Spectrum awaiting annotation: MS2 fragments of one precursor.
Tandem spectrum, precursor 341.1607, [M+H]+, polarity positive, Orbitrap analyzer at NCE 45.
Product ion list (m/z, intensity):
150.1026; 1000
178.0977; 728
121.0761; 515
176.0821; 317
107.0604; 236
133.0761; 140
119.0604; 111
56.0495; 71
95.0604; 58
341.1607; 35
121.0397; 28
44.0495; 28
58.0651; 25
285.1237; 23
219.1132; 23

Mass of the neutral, [M+H]+ basis: 341.1607 - 1.0073 = 340.1534 Da
Mass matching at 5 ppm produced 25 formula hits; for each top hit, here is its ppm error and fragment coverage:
C18H20N4O3 -0.3 ppm, 100%
C13H21ClN8O +2.2 ppm, 99%
C11H20N10OS -2.4 ppm, 100%
Equal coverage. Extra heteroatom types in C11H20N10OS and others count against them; C18H20N4O3 stands (-0.3 ppm, RDBE 11).
Given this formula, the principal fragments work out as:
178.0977 C9H12N3O+, loss of C9H9NO2
176.0821 C9H10N3O+, loss of C9H11NO2
150.1026 C8H12N3+, loss of C10H9NO3
133.0761 C8H9N2+, loss of C10H12N2O3
121.0761 C7H9N2+, loss of C11H12N2O3
119.0604 C7H7N2+, loss of C11H14N2O3
107.0604 C6H7N2+, loss of C12H14N2O3
95.0604 C5H7N2+, loss of C13H14N2O3
56.0495 C3H6N+, loss of C15H15N3O3
Give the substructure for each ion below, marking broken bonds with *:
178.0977 *N1CCN(c2cccnc2)C(=O)C1
176.0821 *N1CCN(c2cccnc2)C(=O)C1
121.0761 *CCN(*)c1cccnc1
119.0604 *CCN(*)c1cccnc1
It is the C18H20N4O3 compound drawn as CCOc1ccc(NC(=O)N2CCN(c3cccnc3)C(=O)C2)cc1.
